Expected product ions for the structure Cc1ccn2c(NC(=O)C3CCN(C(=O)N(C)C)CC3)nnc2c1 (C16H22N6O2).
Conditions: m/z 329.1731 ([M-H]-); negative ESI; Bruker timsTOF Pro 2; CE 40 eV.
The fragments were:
MZ = np.array([132.058,147.068,223.120,329.173])
int = np.array([90.0,100.0,46.8,11.1])
CCS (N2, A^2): 189.6
